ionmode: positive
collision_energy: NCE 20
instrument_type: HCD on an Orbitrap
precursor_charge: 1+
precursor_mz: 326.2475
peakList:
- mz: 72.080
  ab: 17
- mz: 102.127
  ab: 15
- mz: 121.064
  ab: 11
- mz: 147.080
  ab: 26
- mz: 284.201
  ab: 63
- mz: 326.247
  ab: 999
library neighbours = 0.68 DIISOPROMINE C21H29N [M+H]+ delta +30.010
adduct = [M+H]+
formula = C22H31NO
precursor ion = C22H32NO+
class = Benzenoids > Benzene and substituted derivatives > Diphenylmethanes
smiles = Cc1ccc(O)c(C(CCN(C(C)C)C(C)C)c2ccccc2)c1
name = tolterodine
